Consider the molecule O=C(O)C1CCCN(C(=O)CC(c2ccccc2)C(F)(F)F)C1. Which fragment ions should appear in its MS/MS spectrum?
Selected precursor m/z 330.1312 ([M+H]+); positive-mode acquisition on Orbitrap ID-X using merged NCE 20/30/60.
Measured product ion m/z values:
n;m/z (Th);abundance;assignment
1;112.0755;1.00;C6H10NO+
2;84.0805;0.90;C5H10N+
3;109.0445;0.62;
4;130.0861;0.46;C6H12NO2+
5;312.1208;0.32;C16H17F3NO2+
6;330.1312;0.30;C16H19F3NO3+
7;284.1260;0.29;C15H17F3NO+
8;173.0573;0.21;C9H8F3+
